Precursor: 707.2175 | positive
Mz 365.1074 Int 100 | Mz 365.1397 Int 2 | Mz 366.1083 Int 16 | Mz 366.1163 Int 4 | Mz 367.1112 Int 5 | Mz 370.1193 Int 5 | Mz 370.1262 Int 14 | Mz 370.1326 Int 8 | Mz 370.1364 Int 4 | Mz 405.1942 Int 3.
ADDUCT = [2M+Na]+
FORMULA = C17H18N4O2S
PRECURSOR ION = C34H36N8NaO4S2+
INSTRUMENT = Bruker timsTOF Pro 2
COLLISION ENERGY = 60 eV
CCS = 261.9
